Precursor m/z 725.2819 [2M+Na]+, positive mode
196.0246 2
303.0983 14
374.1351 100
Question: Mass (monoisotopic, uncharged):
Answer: 351.1462
Question: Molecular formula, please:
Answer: C16H22ClN5O2
Question: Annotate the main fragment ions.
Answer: 374.1351 C16H22ClN5NaO2+
Question: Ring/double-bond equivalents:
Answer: 8
Question: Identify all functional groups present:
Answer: amide; pyrazole; aryl chloride
Question: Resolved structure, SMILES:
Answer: CCc1nnc(CC2CCC(NC(=O)c3nn(C)c(C)c3Cl)C2)o1
Question: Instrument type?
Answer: Bruker timsTOF Pro 2
Question: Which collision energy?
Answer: 60 eV
Question: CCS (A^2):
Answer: 259.0
